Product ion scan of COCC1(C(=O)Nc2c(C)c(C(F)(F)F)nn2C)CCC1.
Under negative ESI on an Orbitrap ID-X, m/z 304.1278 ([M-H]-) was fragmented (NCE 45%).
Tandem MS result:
weak: 162.040, 55.018, 164.044, 83.050, 217.059, 163.036
medium: 246.085, 216.075, 246.049, 178.059, 261.072, 113.060, 244.070, 176.043, 41.998, 190.023, 177.051
strong: 276.096, 84.009, 304.127
